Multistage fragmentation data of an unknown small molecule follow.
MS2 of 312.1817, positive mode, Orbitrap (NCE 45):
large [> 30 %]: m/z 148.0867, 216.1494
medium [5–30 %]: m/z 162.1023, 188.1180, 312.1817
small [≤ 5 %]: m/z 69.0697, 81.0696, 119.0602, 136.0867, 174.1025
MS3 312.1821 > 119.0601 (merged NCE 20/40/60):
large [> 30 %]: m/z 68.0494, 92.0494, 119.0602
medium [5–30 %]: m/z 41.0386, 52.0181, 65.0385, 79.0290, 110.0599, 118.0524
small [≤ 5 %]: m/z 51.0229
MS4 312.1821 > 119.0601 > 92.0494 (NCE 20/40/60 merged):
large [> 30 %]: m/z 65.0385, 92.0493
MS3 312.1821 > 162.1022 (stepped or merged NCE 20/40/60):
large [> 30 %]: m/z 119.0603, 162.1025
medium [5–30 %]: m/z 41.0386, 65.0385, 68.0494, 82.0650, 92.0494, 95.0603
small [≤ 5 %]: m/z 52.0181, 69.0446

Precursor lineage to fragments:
C17H22N5O+ -(C10H15N3O)-> C7H7N2+ -(CHN)-> C6H6N+
C17H22N5O+ -(C8H10N2O)-> C9H12N3+
{"adduct": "[M+H]+", "formula": "C17H21N5O", "smiles": "C(Oc1cnccn1)C1CCN(c2ccnc(C3CC3)n2)CC1"}
